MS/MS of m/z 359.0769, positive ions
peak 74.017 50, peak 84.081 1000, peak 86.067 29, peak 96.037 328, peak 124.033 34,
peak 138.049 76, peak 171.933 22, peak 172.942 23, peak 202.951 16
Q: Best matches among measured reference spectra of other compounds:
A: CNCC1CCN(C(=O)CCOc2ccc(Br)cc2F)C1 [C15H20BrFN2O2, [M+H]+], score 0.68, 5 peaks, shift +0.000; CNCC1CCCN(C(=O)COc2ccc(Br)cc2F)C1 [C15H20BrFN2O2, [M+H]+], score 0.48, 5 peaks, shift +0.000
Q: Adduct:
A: [M+H]+
Q: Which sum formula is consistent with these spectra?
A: C15H20BrFN2O2
Q: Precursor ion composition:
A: C15H21BrFN2O2+
Q: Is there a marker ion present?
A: 84.081 = tetrahydropyridinium (piperidine type)
Q: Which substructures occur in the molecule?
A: amide; secondary amine; benzene ring; piperidine; aryl fluoride; aryl bromide
Q: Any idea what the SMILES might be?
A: CN(C(=O)CCOc1ccc(Br)cc1F)C1CCNCC1
Q: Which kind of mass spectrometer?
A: Bruker timsTOF Pro 2
Q: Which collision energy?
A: 60 eV
Q: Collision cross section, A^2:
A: 174.7
